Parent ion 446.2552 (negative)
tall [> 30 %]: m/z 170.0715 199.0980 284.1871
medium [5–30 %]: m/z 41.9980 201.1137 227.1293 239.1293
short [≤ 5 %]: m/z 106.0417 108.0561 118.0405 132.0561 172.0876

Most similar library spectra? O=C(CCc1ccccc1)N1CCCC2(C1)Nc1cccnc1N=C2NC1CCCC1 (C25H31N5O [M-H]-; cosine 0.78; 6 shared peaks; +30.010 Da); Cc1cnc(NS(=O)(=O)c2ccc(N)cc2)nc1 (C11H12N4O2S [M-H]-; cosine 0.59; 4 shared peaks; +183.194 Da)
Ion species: [M-H]-
Uncharged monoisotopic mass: 447.2634
Which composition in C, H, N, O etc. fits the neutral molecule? C26H33N5O2
Assigned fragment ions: 284.1871 C16H22N5-; 239.1293 C14H15N4-; 227.1293 C13H15N4-; 199.0980 C11H11N4-; 170.0715 C10H8N3-
What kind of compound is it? Benzene and substituted derivatives
Compound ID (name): 1-[3'-(CYCLOPENTYLAMINO)-1'H-SPIRO[PIPERIDINE-4,2'-PYRIDO[2,3-B]PYRAZIN]-1-YL]-2-(4-ETHOXYPHENYL)ETHAN-1-ONE
Translate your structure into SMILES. O=C(Cc1ccc(OCC)cc1)N1CCC2(CC1)Nc1cccnc1N=C2NC1CCCC1
Instrument: Orbitrap ID-X
Energy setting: NCE 60
